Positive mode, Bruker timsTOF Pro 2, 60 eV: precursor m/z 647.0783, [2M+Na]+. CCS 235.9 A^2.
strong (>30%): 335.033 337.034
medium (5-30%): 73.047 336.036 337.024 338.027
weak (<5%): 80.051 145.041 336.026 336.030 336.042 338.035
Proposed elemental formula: C12H13ClN4O2S. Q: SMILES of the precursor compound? Cn1cnnc1C1CN(C(=O)c2ccc(Cl)s2)CCO1.
